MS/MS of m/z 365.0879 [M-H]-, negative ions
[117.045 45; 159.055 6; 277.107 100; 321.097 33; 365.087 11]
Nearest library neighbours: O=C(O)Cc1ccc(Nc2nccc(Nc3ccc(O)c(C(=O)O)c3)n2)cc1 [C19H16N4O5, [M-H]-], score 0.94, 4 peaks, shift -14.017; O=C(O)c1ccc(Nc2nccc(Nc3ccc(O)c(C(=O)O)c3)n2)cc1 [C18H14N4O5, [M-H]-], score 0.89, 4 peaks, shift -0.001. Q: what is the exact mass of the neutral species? 366.0964. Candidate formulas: C9H24FN4O4PS2 (-2.4 ppm), C18H14N4O5 (-3.4 ppm), C22H14N4S (+3.4 ppm); 71 CHNOPSFCl formulas within 5 ppm. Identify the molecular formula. C18H14N4O5. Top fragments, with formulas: 321.097 C17H13N4O3-; 277.107 C16H13N4O-. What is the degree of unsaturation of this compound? 14. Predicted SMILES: O=C(O)c1cccc(Nc2nccc(Nc3ccc(O)c(C(=O)O)c3)n2)c1. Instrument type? Orbitrap ID-X. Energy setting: 30% (normalized).
